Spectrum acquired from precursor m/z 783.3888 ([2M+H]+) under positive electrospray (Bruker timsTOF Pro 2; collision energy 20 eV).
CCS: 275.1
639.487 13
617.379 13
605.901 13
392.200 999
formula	C23H25N3O3
